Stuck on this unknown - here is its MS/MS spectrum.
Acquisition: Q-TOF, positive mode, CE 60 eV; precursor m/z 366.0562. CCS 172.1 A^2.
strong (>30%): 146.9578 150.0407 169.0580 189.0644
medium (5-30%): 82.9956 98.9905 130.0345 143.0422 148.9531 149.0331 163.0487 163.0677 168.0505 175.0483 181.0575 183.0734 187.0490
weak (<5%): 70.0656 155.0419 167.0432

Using [M+H]+, the arithmetic 366.0562 - 1.0073 gives 365.0489 Da for M.
136 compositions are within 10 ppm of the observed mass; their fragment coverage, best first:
C12H13F2N3O6S -1.1 ppm, 100%
C14H18F2NO2PS2 +1.3 ppm, 100%
C10H16ClN7O2S2 -1.7 ppm, 100%
C13H14F3N3O2S2 +2.7 ppm, 100%
Explained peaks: C13H14F3N3O2S2 ties C12H13F2N3O6S. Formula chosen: C13H14F3N3O2S2 (+2.7 ppm, RDBE 7).
Here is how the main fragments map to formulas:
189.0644 C8H8F3N2+, loss of C5H7NO2S2
183.0734 C9H9F2N2+, loss of C4H6FNO2S2
163.0487 C6H6F3N2+, loss of C7H9NO2S2
149.0331 C5H4F3N2+, loss of C8H11NO2S2
146.9578 C4H3O2S2+, loss of C9H12F3N3
Assign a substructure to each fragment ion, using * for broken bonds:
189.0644 *C1CCc2nc(C(F)(F)F)cn2C1
146.9578 *S(=O)(=O)c1cccs1
Confirmed: O=S(=O)(NCC1CCc2nc(C(F)(F)F)cn2C1)c1cccs1 (C13H14F3N3O2S2).
